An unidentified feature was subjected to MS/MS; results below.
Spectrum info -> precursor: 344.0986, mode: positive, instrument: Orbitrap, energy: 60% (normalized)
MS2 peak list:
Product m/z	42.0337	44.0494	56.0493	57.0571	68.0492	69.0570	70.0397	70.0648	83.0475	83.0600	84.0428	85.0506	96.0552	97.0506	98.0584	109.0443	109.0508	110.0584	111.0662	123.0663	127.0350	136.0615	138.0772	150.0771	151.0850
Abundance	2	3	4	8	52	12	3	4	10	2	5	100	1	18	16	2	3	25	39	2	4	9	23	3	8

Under [M+H]+, neutral M equals 344.0986 - 1.0073 = 343.0913 Da.
39 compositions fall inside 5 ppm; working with C13H15F2N5O2S (-0.4 ppm; RDBE 8).
MS2 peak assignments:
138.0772 C5H8N5+, loss of C8H8F2O2S
111.0662 C4H7N4+, loss of C9H9F2NO2S
110.0584 C4H6N4+, loss of C9H10F2NO2S
98.0584 C3H6N4+, loss of C10H10F2NO2S
97.0506 C3H5N4+, loss of C10H11F2NO2S
85.0506 C2H5N4+, loss of C11H11F2NO2S
68.0492 C4H6N+, loss of C9H10F2N4O2S
Cleaved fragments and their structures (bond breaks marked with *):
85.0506 *N(*)c1ncn[nH]1
Result: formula C13H15F2N5O2S, SMILES O=S(=O)(c1cccc(C(F)F)c1)N1CCN(c2ncn[nH]2)CC1
